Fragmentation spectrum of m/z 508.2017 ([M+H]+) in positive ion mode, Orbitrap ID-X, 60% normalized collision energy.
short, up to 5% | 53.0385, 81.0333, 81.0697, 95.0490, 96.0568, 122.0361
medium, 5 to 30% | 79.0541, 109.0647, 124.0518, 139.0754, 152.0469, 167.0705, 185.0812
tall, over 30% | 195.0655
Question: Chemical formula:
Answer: C26H29N5O4S
Question: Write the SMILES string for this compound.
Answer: COc1cc(C(=O)Nc2ccccc2-c2cn3c(CN4CCNCC4)csc3n2)cc(OC)c1OC
